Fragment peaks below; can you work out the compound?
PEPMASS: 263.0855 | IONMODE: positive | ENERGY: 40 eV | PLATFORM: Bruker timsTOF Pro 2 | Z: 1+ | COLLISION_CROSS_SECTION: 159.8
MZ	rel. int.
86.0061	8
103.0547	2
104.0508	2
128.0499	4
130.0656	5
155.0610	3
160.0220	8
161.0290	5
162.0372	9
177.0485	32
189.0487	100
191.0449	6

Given [M+H]+, one obtains M = 263.0855 - 1.0073 = 262.0782 Da.
Got 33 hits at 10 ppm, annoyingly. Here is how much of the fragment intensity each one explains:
C8H17F2O5P +0.2 ppm, 54%
C7H13F3N2O5 +2.2 ppm, 82%
C13H14N2O2S +2.4 ppm, 93%
C6H17ClFN4O2P +7.8 ppm, 64%
The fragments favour C13H14N2O2S (+2.4 ppm; RDBE 8).
Explaining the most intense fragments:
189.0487 C10H9N2S+, loss of C3H6O2
177.0485 C9H9N2S+, loss of C4H6O2
162.0372 C9H8NS+, loss of C4H7NO2
161.0290 C9H7NS+, loss of C4H8NO2
160.0220 C9H6NS+, loss of C4H9NO2
86.0061 C3H4NS+, loss of C10H11NO2
Substructures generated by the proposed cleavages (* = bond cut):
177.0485 *Nc1cc(-c2ccccc2)ns1
162.0372 *c1cc(-c2ccccc2)ns1
161.0290 *c1cc(-c2ccccc2)ns1
160.0220 *c1cc(-c2ccccc2)ns1
Structure: CCOCC(=O)Nc1cc(-c2ccccc2)ns1 (C13H14N2O2S).
